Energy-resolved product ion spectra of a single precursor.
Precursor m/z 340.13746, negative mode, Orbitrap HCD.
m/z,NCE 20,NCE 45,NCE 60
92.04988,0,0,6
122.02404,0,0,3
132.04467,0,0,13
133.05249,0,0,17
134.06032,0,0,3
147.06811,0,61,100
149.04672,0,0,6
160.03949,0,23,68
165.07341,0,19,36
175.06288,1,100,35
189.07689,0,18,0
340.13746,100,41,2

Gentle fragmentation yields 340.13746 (C20H22NO2S-) as the main ion, while stronger fragmentation makes 147.06811 (C9H9NO-) the main ion.
1. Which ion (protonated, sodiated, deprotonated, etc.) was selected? [M-H]-
2. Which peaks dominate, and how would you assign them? 175.06288 C10H9NO2-, 165.07341 C10H13S-, 160.03949 C9H6NO2-, 147.06811 C9H9NO-, 133.05249 C8H7NO-, 132.04467 C8H6NO-
3. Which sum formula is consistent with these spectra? C20H23NO2S
4. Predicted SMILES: CC(=O)Nc1ccc(C(=O)CSc2ccc(C(C)(C)C)cc2)cc1
5. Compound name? N-(4-{[(4-tert-butylphenyl)sulfanyl]acetyl}phenyl)acetamide
